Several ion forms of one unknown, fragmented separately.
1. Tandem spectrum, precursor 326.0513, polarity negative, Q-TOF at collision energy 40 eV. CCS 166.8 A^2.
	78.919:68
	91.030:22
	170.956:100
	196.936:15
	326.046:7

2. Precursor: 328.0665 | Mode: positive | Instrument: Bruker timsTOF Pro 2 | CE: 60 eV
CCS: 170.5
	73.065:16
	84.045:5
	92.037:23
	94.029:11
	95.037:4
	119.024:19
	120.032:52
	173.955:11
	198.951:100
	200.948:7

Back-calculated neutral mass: 327.0586 from 326.0513 as [M-H]-, 327.0592 from 328.0665 as [M+H]+.
1. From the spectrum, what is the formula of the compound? C13H18BrN3O2
2. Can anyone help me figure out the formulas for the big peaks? from the [M+H]+ precursor, 198.951 C6H4BrN2O+, 120.032 C6H4N2O+, 119.024 C6H3N2O+, 92.037 C5H4N2+, 73.065 C4H9O+
3. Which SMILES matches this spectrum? CC1CN(C(=O)Nc2ccncc2Br)CC(C)(C)O1
